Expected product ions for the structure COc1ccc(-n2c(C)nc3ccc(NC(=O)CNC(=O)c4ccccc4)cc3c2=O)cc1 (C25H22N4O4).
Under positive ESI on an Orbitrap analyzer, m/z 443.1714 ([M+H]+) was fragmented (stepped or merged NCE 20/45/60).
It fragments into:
large, above 30% of base peak at m/z 105.0330, 282.1238, 443.1713.
medium, 5-30% at m/z 95.0486, 133.0756, 134.0596, 148.0753, 294.1239, 308.1032.
small, below 5% at m/z 77.0381, 162.0545, 267.1003, 386.1503.
